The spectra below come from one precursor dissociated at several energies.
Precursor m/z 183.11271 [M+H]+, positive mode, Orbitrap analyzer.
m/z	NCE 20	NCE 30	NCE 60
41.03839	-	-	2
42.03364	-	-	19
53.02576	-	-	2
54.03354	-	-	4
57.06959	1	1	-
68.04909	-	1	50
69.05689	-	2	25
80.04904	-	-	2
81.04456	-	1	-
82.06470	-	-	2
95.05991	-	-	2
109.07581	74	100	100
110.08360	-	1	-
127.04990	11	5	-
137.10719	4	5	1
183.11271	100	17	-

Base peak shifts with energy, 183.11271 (C9H15N2O2+) first, then 109.07581 (C6H9N2+) at the top of the ramp.
- Exercise: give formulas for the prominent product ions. 109.07581 C6H9N2+
- What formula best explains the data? C9H14N2O2
- Structural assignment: C(=O)(O)C(C)Cc1c(C)n[nH]c1C
